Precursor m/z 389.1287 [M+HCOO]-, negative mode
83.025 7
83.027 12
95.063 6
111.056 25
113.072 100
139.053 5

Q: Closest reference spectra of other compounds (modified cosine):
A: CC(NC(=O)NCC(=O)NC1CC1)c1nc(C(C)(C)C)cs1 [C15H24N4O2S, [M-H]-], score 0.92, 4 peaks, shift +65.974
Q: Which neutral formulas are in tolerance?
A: C17H20N4O2S (-0.6 ppm), C11H23Cl2FN6O (+3.1 ppm), C12H20F4N4OS (+3.2 ppm), C14H27ClFO4P (-4.2 ppm), C13H20N4O7 (-7.9 ppm); 70 CHNOPSFCl formulas within 10 ppm
Q: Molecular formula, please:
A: C17H20N4O2S
Q: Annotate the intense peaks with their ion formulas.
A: 113.072 C5H9N2O-; 111.056 C5H7N2O-; 83.025 C3H3N2O-
Q: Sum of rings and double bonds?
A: 10
Q: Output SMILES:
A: c1(-c2ccccc2)nc(C)c(CNC(=O)NCC(=O)NC2CC2)s1
Q: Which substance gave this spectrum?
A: N-cyclopropyl-2-({[(4-methyl-2-phenyl-1,3-thiazol-5-yl)methyl]carbamoyl}amino)acetamide
Q: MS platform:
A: Bruker timsTOF Pro 2
Q: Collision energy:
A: 60 eV
Q: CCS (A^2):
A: 196.5
